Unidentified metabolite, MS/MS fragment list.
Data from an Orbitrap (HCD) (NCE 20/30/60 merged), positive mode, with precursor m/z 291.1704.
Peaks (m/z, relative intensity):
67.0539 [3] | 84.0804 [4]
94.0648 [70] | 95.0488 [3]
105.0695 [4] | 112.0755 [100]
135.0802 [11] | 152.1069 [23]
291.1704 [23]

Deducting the [M+H]+ adduct from the precursor gives 291.1704 - 1.0073 = 290.1631 Da.
Q: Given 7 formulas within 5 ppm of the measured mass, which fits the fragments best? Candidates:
C16H22N2O3 +0.3 ppm, 100%
C9H22N8OS -2.1 ppm, 100%
C11H23ClN6O +3.2 ppm, 93%
C10H23N6O2P +3.8 ppm, 100%
Result: C16H22N2O3 (+0.3 ppm, RDBE 7). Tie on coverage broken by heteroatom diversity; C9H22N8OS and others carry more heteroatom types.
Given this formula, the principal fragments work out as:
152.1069 C9H14NO+, loss of C7H9NO2
135.0802 C9H11O+, loss of C7H12N2O2
112.0755 C6H10NO+, loss of C10H13NO2
105.0695 C8H9+, loss of C8H14N2O3
95.0488 C6H7O+, loss of C10H16N2O2
94.0648 C6H8N+, loss of C10H15NO3
84.0804 C5H10N+, loss of C11H13NO3
Substructure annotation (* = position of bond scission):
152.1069 *NCCc1cccc(OC)c1
135.0802 *CCc1cccc(OC)c1
112.0755 *C1CC2OCCC2N1
105.0695 *CCc1cccc(*)c1
Note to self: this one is COc1cccc(CCNC(=O)C2CC3OCCC3N2)c1, C16H22N2O3.
Mirror-image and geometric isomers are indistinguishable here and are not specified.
